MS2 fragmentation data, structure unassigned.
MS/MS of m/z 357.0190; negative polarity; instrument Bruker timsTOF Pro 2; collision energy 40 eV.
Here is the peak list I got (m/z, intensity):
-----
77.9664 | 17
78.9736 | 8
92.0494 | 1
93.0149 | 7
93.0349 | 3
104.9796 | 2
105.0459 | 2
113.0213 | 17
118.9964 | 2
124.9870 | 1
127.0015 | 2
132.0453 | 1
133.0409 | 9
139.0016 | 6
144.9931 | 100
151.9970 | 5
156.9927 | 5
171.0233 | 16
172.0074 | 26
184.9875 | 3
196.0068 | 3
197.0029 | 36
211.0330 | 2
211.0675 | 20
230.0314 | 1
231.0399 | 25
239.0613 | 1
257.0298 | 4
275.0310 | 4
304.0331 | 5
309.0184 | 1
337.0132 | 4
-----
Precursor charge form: [M-H]-
Parent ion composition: C14H11F2N2O3S2-
Proposed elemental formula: C14H12F2N2O3S2
RDB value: 9
Propose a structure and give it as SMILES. NS(=O)(=O)c1ccc(NC(=O)CSc2ccc(F)cc2F)cc1
